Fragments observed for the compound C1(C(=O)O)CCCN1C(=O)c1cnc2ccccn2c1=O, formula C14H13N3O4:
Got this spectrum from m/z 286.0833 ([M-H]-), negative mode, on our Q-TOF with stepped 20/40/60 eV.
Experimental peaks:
ProductMz,Relative intensity,Annotation
242.095,100,C13H12N3O2-
214.062,2,C11H8N3O2-
145.042,22,C8H5N2O-
141.044,2,
117.045,33,C7H5N2-
